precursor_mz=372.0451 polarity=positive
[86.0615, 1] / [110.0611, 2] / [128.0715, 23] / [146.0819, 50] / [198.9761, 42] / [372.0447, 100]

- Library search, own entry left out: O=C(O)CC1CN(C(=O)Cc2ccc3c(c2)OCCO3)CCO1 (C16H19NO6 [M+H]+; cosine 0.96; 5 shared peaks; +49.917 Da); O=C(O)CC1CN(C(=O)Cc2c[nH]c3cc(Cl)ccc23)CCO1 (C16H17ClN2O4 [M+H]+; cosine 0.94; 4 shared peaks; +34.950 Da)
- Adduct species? [M+H]+
- Mass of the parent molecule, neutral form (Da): 371.0368
- What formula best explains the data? C15H18BrNO5
- What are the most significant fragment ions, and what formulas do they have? 198.9761 C8H8BrO+; 146.0819 C6H12NO3+; 128.0715 C6H10NO2+
- What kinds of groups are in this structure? carboxylic acid, amide, methoxy, benzene ring, morpholine, aryl bromide
- Can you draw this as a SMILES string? c1(Br)ccc(OC)c(CC(=O)N2CCOC(CC(=O)O)C2)c1
- Instrument: Bruker timsTOF Pro 2
- Collision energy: 20 eV
- Collision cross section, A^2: 172.7
